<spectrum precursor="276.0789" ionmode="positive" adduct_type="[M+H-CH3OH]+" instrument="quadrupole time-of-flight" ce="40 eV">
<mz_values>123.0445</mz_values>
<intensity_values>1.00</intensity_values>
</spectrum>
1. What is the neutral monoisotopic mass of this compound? 307.0975
2. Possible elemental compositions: C16H18ClNO3 (+1.0 ppm), C14H17N3O3S (-4.0 ppm), C11H18ClF4NO2 (+5.3 ppm), C9H12F3N7O2 (-8.5 ppm), C12H22NO4PS (-9.4 ppm); 48 CHNOPSFCl formulas within 10 ppm
3. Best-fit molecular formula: C16H18ClNO3
4. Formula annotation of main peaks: 123.0445 C7H7O2+
5. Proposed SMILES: COC(CNC(=O)c1c(C)coc1C)c1ccc(Cl)cc1
6. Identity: N-[2-(4-chlorophenyl)-2-methoxyethyl]-2,4-dimethylfuran-3-carboxamide
